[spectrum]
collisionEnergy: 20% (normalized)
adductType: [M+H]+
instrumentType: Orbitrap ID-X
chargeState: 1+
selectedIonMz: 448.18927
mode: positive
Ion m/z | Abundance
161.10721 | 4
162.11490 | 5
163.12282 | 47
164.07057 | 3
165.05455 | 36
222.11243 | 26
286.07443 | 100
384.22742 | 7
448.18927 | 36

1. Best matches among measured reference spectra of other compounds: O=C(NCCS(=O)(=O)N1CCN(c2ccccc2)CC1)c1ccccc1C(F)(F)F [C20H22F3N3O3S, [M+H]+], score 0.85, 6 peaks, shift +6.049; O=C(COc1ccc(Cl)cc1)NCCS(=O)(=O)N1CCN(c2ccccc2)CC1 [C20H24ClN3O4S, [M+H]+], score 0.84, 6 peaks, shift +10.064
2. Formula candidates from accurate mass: C16H32Cl2FN5O4 (+1.0 ppm), C22H29N3O5S (-1.8 ppm), C19H39Cl2NO2S2 (+4.6 ppm); 88 CHNOPSFCl formulas within 5 ppm
3. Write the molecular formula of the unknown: C22H29N3O5S
4. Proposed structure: COc1cc(OC)cc(C(=O)NCCCS(=O)(=O)N2CCN(c3ccccc3)CC2)c1
